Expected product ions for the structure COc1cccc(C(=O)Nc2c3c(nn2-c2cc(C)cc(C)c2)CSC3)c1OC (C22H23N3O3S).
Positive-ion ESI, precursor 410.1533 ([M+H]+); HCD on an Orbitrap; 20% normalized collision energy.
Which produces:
165.0546 19
410.1529 100
